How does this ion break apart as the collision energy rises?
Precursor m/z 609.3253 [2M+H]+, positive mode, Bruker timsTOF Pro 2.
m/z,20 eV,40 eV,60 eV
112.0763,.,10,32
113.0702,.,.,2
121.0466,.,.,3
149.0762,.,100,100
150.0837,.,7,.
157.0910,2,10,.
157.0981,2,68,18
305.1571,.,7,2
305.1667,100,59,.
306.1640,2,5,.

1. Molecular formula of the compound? C17H21FN2O2
2. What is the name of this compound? N-[(1S)-6-fluoro-1,2,3,4-tetrahydronaphthalen-1-yl]-1-methyl-6-oxopiperidine-2-carboxamide
3. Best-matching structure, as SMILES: N(C(=O)C1CCCC(=O)N1C)C1CCCc2cc(F)ccc21
